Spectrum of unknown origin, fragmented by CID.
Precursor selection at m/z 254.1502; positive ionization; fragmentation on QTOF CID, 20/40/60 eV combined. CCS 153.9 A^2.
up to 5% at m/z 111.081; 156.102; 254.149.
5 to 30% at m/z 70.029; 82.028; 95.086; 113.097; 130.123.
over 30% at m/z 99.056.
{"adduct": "[M+H]+", "formula": "C12H19N3O3", "smiles": "CC(NC(=O)NCc1ccon1)C1CCCCO1", "name": "1-[1-(oxan-2-yl)ethyl]-3-[(1,2-oxazol-3-yl)methyl]urea"}
